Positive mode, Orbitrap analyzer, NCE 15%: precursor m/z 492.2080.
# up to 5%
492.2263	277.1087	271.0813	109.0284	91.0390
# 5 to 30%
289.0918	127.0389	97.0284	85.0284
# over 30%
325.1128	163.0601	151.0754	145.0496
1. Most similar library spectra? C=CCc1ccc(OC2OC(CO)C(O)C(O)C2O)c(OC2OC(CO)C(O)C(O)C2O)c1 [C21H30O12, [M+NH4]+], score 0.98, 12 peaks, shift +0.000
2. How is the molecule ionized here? [M+NH4]+
3. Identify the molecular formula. C21H30O12
4. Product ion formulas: 325.1128 C12H21O10+, 163.0601 C6H11O5+, 151.0754 C9H11O2+, 145.0496 C6H9O4+, 85.0284 C4H5O2+
5. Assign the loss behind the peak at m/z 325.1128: C9H13NO2
